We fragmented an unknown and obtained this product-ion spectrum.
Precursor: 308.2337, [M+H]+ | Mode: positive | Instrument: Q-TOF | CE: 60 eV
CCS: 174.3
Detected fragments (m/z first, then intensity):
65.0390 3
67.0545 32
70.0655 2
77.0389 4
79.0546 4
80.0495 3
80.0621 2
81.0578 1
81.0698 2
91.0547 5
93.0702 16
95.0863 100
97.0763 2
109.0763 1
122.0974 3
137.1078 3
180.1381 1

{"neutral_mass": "307.2260", "formula": "C17H29N3O2", "rdbe": "5", "smiles": "COCCC1(C(=O)NC(C)Cn2nc(C)cc2C)CCCC1"}
